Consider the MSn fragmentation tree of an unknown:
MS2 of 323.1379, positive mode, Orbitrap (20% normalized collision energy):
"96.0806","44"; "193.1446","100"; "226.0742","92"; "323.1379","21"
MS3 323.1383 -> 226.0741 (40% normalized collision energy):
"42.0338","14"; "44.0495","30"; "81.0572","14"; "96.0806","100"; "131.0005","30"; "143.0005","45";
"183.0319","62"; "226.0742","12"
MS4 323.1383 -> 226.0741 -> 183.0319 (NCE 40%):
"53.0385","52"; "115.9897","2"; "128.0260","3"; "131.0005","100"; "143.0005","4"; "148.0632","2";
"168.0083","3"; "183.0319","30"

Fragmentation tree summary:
C14H20ClN6O+ -(C4H7N3)-> C10H13ClN3O+ -(C2H5N)-> C8H8ClN2O+
Question: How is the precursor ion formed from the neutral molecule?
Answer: [M+H]+
Question: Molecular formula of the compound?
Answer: C14H19ClN6O
Question: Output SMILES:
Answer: n1(C)c(C)nnc1CN1CCC(Oc2ncc(Cl)cn2)CC1
